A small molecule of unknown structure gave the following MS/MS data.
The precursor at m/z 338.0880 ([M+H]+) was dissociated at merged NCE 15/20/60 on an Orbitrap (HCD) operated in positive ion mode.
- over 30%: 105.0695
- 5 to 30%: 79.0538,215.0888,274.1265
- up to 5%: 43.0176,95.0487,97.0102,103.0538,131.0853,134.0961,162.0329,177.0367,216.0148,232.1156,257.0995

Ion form [M+H]+; neutral M computed as 338.0880 - 1.0073 = 337.0807.
Candidate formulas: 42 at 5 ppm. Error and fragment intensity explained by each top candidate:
C16H19NO3S2 +0.3 ppm, 99%
C10H20N5O2PS2 +3.3 ppm, 95%
C11H14F3N5O2S -3.9 ppm, 95%
Assigned: C16H19NO3S2; ppm error +0.3; rings + double bonds 8.
Observed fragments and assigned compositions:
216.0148 C8H10NO2S2+, loss of C8H10O
105.0695 C8H9+, loss of C8H11NO3S2
103.0538 C8H7+, loss of C8H13NO3S2
79.0538 C6H7+, loss of C10H13NO3S2
Fragment-to-structure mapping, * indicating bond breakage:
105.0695 *Cc1cccc(C)c1
103.0538 *Cc1cccc(C)c1
79.0538 *c1cccc(*)c1
Taken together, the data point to C(CNS(=O)(=O)Cc1cccc(C)c1)c1ccc(C(C)=O)s1 (C16H19NO3S2).
